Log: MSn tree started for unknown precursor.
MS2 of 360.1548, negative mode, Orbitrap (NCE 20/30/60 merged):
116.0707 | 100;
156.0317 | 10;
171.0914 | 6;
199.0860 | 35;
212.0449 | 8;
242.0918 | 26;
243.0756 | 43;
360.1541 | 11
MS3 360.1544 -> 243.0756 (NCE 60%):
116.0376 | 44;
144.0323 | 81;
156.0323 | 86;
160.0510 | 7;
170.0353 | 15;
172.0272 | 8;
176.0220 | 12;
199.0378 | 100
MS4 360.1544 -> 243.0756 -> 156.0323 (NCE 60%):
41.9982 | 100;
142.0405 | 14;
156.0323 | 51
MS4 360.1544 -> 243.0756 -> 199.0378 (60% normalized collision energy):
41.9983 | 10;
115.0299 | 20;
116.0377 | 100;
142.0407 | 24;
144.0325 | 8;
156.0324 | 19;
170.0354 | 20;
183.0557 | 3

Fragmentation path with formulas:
C18H22N3O5- -(C5H11NO2)-> C13H11N2O3- -(C4H7O2)-> C9H4N2O-
- Adduct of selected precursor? [M-H]-
- Give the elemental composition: C18H23N3O5
- Which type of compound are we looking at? Carboxylic acids and derivatives
- Resolved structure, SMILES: CC(C)C(NC(=O)C(C(C)C)n1c(=O)[nH]c2ccccc2c1=O)C(=O)O
- Proposed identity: (S)-2-((S)-2-(2,4-dioxo-1,2-dihydroquinazolin-3(4H)-yl)-3-methylbutanamido)-3-methylbutanoic acid
